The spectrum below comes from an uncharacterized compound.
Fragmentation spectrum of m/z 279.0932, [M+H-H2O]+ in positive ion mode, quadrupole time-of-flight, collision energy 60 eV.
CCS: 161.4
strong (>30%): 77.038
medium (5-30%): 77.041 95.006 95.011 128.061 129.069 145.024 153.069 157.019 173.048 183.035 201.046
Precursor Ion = C17H12FN2O+
Formula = C17H13FN2O2
Rdbe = 12
Smiles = C=Cc1ccc(C(=O)N2CC(=O)Nc3c(F)cccc32)cc1
